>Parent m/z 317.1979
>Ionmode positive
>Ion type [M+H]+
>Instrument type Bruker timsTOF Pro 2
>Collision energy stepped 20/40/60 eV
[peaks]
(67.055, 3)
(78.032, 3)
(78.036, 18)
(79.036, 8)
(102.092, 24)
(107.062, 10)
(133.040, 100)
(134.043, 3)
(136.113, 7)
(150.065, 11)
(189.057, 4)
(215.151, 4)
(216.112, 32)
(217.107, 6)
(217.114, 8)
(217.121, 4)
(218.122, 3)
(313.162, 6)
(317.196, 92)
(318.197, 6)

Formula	C17H24N4O2
Groups	amide, methoxy, tertiary amine, nitrile, pyrrolidine
Smiles	COC1CCN(C2CCCC2NC(=O)c2ccc(C#N)n2C)C1
